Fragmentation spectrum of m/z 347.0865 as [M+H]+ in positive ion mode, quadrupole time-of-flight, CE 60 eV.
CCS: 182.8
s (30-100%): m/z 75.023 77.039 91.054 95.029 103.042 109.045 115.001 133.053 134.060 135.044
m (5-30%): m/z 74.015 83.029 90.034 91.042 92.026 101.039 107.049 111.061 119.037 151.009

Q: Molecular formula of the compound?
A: C17H15FN2O3S
Q: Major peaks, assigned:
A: 109.045 C7H6F+; 95.029 C6H4F+; 91.054 C7H7+; 77.039 C6H5+; 75.023 C6H3+
Q: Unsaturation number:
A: 11
Q: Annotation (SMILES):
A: COc1ccc(-c2nnc(SCCOc3ccc(F)cc3)o2)cc1
Q: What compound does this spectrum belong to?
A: 2-{[2-(4-fluorophenoxy)ethyl]sulfanyl}-5-(4-methoxyphenyl)-1,3,4-oxadiazole
